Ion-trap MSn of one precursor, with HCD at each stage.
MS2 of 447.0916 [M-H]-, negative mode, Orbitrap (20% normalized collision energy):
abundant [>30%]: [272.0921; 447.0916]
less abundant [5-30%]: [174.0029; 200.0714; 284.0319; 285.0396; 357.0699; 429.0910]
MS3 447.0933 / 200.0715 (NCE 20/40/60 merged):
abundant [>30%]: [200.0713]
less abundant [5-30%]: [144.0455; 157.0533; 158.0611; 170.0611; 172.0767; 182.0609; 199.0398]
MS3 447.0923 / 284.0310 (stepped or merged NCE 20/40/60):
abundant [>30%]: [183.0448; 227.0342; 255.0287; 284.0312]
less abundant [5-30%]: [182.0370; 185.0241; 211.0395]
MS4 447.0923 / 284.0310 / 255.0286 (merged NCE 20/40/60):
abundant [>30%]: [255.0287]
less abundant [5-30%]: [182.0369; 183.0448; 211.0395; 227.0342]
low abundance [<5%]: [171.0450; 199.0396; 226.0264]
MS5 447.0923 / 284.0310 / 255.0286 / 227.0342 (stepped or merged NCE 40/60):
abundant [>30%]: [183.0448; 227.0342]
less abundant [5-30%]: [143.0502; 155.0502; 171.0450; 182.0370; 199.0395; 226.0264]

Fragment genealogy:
C21H19O11-, minus C6H11O5 gives C15H8O6-, minus CHO gives C14H7O5-, minus CO gives C13H7O4-
Question: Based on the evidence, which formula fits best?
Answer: C21H20O11
Question: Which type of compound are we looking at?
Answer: Phenylpropanoids and polyketides > Flavonoids > Flavonoid glycosides
Question: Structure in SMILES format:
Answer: O=c1c(OC2OC(CO)C(O)C(O)C2O)c(-c2ccc(O)cc2)oc2cc(O)cc(O)c12
Question: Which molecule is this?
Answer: Astragalin
